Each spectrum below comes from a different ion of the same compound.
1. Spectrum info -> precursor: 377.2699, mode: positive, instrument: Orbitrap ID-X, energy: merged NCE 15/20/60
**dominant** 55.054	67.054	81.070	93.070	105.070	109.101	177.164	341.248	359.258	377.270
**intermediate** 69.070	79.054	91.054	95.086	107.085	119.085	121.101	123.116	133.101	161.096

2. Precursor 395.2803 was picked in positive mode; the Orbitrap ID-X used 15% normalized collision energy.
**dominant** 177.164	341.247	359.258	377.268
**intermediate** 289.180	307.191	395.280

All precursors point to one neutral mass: 412.2838 from 377.2699 as [M+H-2H2O]+, 412.2836 from 395.2803 as [M+H-H2O]+.
Suggest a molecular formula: C23H40O6. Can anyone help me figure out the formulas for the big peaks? from the [M+H-2H2O]+ precursor, 359.258 C23H35O3+, 341.248 C23H33O2+, 177.164 C13H21+, 81.070 C6H9+, 55.054 C4H7+. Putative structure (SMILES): CC(C=C(C)C=C(CC(C)C(=O)O)C(=O)O)CC(CO)CC(C)CC(C)C(C)O.
